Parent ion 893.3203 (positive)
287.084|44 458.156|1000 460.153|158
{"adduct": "[2M+Na]+", "formula": "C21H29N3O3S2", "instrument": "Bruker timsTOF Pro 2", "collision_energy": "60 eV", "ccs": "285.6"}
